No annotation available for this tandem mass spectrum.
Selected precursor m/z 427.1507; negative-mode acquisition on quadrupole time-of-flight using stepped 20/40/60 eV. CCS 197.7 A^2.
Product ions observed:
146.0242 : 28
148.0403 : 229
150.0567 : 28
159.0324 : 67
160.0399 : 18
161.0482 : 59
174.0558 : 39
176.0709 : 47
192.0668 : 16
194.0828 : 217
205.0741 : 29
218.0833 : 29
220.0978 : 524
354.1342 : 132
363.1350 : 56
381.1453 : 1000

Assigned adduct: [M+HCOO]-. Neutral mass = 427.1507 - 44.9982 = 382.1525 Da.
Mass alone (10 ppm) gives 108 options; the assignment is C21H22N2O5, error -1.0 ppm, RDBE 12.
Fragment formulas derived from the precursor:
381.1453 C21H21N2O5-, loss of formic acid from the adduct (CH2O2)
363.1350 C21H19N2O4-, loss of CH4O3
194.0828 C10H12NO3-, loss of C12H11NO4
176.0709 C10H10NO2-, loss of C12H13NO5
161.0482 C9H7NO2-, loss of C13H16NO5
159.0324 C9H5NO2-, loss of C13H18NO5
148.0403 C8H6NO2-, loss of C14H17NO5
Identified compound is N-(2-hydroxypropyl)-3-{[5-(4-methoxyphenyl)-1,3-oxazol-2-yl]methoxy}benzamide; C21H22N2O5; COc1ccc(-c2cnc(COc3cccc(C(=O)NCC(C)O)c3)o2)cc1
